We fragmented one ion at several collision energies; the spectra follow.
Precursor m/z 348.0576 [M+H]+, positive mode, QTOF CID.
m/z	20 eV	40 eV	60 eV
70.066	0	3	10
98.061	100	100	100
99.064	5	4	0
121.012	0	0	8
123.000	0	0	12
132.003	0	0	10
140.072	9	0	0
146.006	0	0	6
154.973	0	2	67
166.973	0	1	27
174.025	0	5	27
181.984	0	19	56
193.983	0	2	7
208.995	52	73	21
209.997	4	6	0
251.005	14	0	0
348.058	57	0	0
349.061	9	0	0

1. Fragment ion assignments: 251.005 C11H8ClN2OS+; 208.995 C9H6ClN2S+; 174.025 C9H6N2S+; 166.973 C8H4ClS+; 132.003 C8H4S+; 98.061 C5H8NO+; 70.066 C4H8N+
2. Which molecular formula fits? C16H14ClN3O2S
3. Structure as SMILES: O=C1CCCC(Cc2nc(-c3sc4ccccc4c3Cl)no2)N1
